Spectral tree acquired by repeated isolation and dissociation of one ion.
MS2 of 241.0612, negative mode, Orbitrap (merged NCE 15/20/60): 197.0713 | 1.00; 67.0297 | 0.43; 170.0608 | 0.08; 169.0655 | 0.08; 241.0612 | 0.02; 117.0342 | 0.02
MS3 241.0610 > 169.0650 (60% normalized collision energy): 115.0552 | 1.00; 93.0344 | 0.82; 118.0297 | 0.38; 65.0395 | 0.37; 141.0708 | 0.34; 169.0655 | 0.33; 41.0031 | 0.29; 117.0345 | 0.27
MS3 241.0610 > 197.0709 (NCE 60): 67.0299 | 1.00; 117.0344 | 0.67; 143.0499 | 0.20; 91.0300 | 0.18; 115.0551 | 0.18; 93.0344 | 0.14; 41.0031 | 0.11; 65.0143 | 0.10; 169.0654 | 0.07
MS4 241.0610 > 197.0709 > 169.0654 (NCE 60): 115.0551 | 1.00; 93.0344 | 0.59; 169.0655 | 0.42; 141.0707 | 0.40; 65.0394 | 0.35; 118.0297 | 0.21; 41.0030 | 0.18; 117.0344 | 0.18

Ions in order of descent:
C13H9N2O3- -(CO2)-> C12H9N2O- -(N2)-> C12H9O-
adduct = [M-H]-
formula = C13H10N2O3
smiles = O=C(O)c1oc2ccccc2c1Cn1cccn1
name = 3-(1H-pyrazol-1-ylmethyl)-1-benzofuran-2-carboxylic acid
